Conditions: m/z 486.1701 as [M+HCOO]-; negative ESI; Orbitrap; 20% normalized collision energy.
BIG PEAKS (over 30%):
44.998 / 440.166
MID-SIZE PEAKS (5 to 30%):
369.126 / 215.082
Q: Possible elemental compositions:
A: C15H28F5N3O4S (-0.4 ppm), C23H27N3O4S (-0.7 ppm), C15H32Cl2F3N5S (+2.6 ppm), C20H29Cl2N5O2 (+4.7 ppm); 95 CHNOPSFCl formulas within 5 ppm
Q: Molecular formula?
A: C23H27N3O4S
Q: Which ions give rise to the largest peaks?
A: 440.166 C23H26N3O4S-, 369.126 C20H21N2O3S-, 215.082 C12H11N2O2-
Q: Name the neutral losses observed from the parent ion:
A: CH2O2 (formic acid from the adduct) to 440.166
Q: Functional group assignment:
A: amide, sulfonamide, benzene ring, piperidine
Q: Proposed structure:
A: CCNC(=O)C1Cc2ccccc2N1C(=O)c1ccc(S(=O)(=O)N2CCCCC2)cc1
